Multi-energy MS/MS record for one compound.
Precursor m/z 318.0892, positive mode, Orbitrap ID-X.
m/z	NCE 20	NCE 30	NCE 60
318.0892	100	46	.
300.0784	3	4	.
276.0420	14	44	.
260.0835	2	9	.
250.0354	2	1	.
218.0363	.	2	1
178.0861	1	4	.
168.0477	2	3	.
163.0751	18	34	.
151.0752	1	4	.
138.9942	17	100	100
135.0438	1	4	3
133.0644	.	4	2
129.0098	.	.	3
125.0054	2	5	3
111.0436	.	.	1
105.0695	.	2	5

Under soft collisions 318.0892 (C17H17ClNO3+) leads; under hard collisions 138.9942 (C7H4ClO+) leads.
How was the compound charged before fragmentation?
[M+H]+
Molecular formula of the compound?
C17H16ClNO3
Structure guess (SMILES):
CCCc1cc2c(cc1NC(=O)c1ccccc1Cl)OCO2
Chemical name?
2-chloro-N-(6-propyl-1,3-benzodioxol-5-yl)benzamide
